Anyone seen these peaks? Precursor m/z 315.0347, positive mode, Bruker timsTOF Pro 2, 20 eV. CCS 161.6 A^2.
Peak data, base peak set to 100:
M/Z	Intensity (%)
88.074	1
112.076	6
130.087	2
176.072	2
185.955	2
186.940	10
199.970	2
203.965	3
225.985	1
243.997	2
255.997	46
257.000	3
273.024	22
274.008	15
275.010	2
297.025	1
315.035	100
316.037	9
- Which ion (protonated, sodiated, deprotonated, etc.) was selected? [M+H]+
- Provide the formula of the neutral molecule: C12H15BrN2O3
- SMILES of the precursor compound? CC(=O)N1CC(C)(NC(=O)c2cc(C)c(Br)o2)C1
